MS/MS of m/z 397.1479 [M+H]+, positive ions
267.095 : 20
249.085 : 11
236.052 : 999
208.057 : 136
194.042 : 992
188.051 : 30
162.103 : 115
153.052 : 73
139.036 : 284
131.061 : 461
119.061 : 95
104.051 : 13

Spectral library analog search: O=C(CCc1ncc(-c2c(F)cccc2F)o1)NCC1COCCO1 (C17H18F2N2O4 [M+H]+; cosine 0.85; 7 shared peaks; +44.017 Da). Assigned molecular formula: C21H18F2N4O2. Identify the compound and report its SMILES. c1(CCC(=O)N(C)Cc2nc3ccccc3[nH]2)ncc(-c2c(F)cccc2F)o1. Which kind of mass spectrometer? Bruker timsTOF Pro 2. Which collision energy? 40 eV. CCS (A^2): 191.9.
